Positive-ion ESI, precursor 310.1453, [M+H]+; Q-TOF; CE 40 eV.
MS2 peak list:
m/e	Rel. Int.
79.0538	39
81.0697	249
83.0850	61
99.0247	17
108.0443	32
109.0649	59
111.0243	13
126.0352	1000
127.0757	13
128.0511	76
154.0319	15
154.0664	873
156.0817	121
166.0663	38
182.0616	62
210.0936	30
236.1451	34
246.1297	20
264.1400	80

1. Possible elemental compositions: C16H20FNO4 (+1.3 ppm), C13H21F2NO5 (-2.4 ppm), C19H19NO3 (+4.9 ppm), C12H16FN7O2 (+9.9 ppm); 31 CHNOPSFCl formulas within 10 ppm
2. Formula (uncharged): C16H20FNO4
3. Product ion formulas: 264.1400 C15H19FNO2+, 156.0817 C8H11FNO+, 154.0664 C8H9FNO+, 126.0352 C6H5FNO+, 81.0697 C6H9+
4. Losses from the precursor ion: CH2O2 (formic acid (or H2O + CO)) to 264.1400
5. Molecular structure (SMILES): CCOc1ccc(NC(=O)C2CCCC(C(=O)O)C2)c(F)c1
